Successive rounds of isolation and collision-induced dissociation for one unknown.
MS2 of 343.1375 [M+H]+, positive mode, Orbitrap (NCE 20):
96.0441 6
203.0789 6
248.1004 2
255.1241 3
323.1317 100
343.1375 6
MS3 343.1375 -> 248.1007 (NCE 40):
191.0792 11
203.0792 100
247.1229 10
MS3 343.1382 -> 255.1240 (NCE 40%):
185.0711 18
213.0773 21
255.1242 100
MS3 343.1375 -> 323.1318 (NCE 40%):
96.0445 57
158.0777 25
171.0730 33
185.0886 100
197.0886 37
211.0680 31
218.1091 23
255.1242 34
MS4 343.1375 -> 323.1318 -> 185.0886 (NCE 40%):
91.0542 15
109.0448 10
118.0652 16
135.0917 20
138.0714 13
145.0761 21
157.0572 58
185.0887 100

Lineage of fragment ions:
C15H18F3N4O2+ -(C5H5NO)-> C10H13F3N3O+
C15H18F3N4O2+ -(CH3F3O)-> C14H15N4O+
C15H18F3N4O2+ -(FH)-> C15H17F2N4O2+ -(C6H6N2O2)-> C9H11F2N2+
{"formula": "C15H17F3N4O2", "smiles": "Cc1cc(CNC(=O)Cn2nc(C(F)(F)F)c3c2CCCC3)on1"}
